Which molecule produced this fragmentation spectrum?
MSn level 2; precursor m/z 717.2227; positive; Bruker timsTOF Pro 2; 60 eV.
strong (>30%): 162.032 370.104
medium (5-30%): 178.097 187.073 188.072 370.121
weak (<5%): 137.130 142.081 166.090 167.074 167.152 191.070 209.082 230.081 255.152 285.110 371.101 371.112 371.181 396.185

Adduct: [2M+Na]+
Formula: C18H18FNO5
Groups: carboxylic acid, amide, methoxy, benzene ring, aryl fluoride
Smiles: COc1ccc(C(CC(=O)O)NC(=O)c2cccc(F)c2)cc1OC
